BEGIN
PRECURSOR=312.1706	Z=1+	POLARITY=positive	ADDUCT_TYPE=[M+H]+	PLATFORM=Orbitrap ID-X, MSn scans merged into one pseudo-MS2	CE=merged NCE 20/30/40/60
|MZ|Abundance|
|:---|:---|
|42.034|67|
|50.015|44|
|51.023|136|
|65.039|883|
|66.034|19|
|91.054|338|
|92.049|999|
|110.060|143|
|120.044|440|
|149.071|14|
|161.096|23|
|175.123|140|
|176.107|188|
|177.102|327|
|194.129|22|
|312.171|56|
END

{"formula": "C18H21N3O2", "smiles": "Cc1ccc(C(=O)NCCCNC(=O)Cc2ccccc2)cn1"}
